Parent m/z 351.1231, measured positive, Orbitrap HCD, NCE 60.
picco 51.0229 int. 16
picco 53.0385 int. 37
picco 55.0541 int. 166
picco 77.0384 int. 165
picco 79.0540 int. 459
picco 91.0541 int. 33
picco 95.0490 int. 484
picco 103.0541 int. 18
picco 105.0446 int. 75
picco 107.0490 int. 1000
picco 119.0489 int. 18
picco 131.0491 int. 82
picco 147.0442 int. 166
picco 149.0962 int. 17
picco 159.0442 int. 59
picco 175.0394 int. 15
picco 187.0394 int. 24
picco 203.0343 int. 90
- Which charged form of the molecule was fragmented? [M+H]+
- Theoretical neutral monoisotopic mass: 350.1154
- Formulas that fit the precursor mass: C12H20FN4O5P (+0.8 ppm), C21H18O5 (+1.1 ppm), C8H21Cl2FN8O2 (+2.8 ppm), C16H19ClN4O3 (+3.6 ppm), C12H24ClFO8 (+4.1 ppm); 48 CHNOPSFCl formulas within 5 ppm
- Formula: C21H18O5
- Assign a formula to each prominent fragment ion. 107.0490 C7H7O+; 95.0490 C6H7O+; 79.0540 C6H7+; 77.0384 C6H5+; 55.0541 C4H7+
- Substructure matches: benzene ring; furan
- Canonical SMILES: O=c1ccc2c(OCCCCOc3ccccc3)c3ccoc3cc2o1
- Identify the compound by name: 5-(4-Phenoxybutoxy)psoralen
